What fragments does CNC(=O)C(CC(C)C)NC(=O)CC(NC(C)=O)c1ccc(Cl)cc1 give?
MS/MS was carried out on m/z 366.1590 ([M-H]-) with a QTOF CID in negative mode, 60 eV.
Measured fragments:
mz,intensity,formula
66.037,6,
82.066,25,C5H8N-
97.004,5,
97.018,3,
112.028,100,
125.036,26,C5H5N2O2-
126.091,14,C7H12NO-
137.016,6,C8H6Cl-
141.102,3,C7H13N2O-
143.120,73,C7H15N2O-
165.010,2,
169.098,8,C8H13N2O2-
191.014,5,
CCS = 189.8
